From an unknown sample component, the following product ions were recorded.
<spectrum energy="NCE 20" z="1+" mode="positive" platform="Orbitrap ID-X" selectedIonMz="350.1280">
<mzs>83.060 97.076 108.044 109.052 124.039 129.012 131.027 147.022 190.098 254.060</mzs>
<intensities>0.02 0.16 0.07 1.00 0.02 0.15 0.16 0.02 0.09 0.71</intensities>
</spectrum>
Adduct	[M+H]+
Formula	C15H19N5O3S
Smiles	Cc1cc(C)n(C(CNS(=O)(=O)c2cn(C)cn2)c2ccco2)n1
